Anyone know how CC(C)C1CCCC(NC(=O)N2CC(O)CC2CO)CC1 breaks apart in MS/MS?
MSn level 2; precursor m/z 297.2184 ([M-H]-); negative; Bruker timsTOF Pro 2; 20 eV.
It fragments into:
m/z: 116.071 297.219 114.055 98.062
Height: 100 17 7 5
ann: [C5H10NO2-] [C16H29N2O3-] [C5H8NO2-] [C5H8NO-]
